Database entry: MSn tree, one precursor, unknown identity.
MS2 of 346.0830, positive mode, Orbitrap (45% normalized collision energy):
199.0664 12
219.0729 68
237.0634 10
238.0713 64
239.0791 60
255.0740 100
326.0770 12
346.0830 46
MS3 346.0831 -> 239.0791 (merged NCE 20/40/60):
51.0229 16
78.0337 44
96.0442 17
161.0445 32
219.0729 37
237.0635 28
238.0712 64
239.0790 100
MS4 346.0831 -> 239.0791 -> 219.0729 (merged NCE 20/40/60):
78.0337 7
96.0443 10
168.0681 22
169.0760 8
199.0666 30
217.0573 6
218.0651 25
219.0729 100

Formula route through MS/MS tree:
C14H15F3N3O2S+ -(C2H5NO2S)-> C12H10F3N2+ -(FH)-> C12H9F2N2+
How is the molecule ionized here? [M+H]+
Which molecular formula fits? C14H14F3N3O2S
So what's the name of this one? N,N-dimethyl-6-[3-(trifluoromethyl)anilino]-3-pyridinesulfonamide
Putative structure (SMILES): CN(C)S(=O)(=O)c1ccc(Nc2cccc(C(F)(F)F)c2)nc1
